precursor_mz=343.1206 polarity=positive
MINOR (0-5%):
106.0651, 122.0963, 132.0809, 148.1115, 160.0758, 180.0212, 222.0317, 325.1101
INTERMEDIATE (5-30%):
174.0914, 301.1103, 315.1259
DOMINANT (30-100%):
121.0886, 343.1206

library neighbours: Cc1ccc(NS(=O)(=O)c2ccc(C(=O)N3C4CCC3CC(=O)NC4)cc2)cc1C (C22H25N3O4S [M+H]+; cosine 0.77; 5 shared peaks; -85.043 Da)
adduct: [M+H]+
formula: C19H19ClN2O2
fragments: 315.1259 C18H20ClN2O+; 301.1103 C17H18ClN2O+; 174.0914 C11H12NO+; 121.0886 C8H11N+; 106.0651 C7H8N+
rdbe: 11
smiles: CCc1ccc(NC2CC(=O)N(c3ccc(Cl)cc3C)C2=O)cc1
instrument: Orbitrap ID-X
collision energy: NCE 20
